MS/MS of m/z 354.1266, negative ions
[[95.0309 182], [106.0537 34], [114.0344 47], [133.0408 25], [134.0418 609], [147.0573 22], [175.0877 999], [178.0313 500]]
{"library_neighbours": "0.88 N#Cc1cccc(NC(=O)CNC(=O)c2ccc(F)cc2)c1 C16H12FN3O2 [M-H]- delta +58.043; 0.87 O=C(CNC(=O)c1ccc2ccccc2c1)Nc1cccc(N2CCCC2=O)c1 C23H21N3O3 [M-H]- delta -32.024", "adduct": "[M-H]-", "neutral_mass": "355.1332", "formula": "C19H18FN3O3", "smiles": "O=C(CNC(=O)c1cccc(F)c1)Nc1ccc(N2CCCC2=O)cc1", "name": "2-[(3-fluorophenyl)formamido]-N-[4-(2-oxopyrrolidin-1-yl)phenyl]acetamide", "instrument": "Bruker timsTOF Pro 2", "collision_energy": "40 eV", "ccs": "194.8"}
